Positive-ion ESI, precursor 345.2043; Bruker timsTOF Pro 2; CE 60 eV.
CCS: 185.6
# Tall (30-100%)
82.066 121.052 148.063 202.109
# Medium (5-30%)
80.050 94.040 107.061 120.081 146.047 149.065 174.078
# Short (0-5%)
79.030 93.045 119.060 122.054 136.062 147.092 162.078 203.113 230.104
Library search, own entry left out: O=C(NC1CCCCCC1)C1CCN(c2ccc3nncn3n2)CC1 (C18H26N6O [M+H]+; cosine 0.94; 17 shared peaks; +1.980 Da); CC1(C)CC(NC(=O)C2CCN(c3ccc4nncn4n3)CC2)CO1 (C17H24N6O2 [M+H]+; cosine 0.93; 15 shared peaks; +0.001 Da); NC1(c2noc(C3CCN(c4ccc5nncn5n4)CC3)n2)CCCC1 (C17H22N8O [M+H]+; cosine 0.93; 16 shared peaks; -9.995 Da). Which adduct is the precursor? [M+H]+. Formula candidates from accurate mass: C17H24N6O2 (+2.8 ppm), C12H25ClN10 (+5.2 ppm), C12H24F4N6O (+6.5 ppm), C16H28N2O6 (+6.6 ppm); 38 CHNOPSFCl formulas within 10 ppm. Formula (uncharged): C17H24N6O2. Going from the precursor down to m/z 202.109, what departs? C7H13NO2. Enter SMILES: CC(NC(=O)C1CCN(c2ccc3nncn3n2)CC1)C1CCCO1.
